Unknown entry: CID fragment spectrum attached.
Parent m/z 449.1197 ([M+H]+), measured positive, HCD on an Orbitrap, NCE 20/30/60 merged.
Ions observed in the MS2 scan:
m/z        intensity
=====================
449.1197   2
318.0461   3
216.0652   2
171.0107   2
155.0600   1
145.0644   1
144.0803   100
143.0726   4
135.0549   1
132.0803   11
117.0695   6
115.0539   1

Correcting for [M+H]+, the parent compound comes out at 449.1197 - 1.0073 = 448.1124 Da.
formula_candidates=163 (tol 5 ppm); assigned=C21H24N2O5S2; error=-0.5 ppm; rdbe=11
Reading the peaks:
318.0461 C12H16NO5S2+, loss of C9H9N
144.0803 C10H10N+, loss of C11H15NO5S2
143.0726 C10H9N+, loss of C11H16NO5S2
132.0803 C9H10N+, loss of C12H15NO5S2
These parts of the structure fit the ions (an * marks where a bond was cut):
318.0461 *CNC1CS(=O)(=O)CC1S(=O)(=O)c1ccc(OC)cc1
144.0803 *CCc1c[nH]c2ccccc12
143.0726 *CCc1c[nH]c2ccccc12
132.0803 *Cc1c[nH]c2ccccc12
The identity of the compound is COc1ccc(S(=O)(=O)C2CS(=O)(=O)CC2NCCc2c[nH]c3ccccc23)cc1, formula C21H24N2O5S2.
